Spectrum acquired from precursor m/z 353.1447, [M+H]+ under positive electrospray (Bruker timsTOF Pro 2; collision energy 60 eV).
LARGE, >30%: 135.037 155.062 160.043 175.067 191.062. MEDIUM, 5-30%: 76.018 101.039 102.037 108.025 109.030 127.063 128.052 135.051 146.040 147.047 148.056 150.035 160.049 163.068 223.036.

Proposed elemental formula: C16H21FN4O2S
Best-matching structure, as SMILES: CNC1CCN(S(=O)(=O)c2ccc(-n3cc(C)cn3)c(F)c2)CC1
